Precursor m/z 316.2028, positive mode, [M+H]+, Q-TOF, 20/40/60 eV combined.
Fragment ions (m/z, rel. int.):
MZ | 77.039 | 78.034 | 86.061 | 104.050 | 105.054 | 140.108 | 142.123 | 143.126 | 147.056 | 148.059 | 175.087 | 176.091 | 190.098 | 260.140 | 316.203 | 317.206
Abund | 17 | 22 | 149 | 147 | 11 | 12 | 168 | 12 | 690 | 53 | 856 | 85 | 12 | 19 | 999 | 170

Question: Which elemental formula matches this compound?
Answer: C18H25N3O2
Question: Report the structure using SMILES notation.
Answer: O=C(Nc1ccc(C2CCC2)cn1)N1CCOCC1CC1CC1
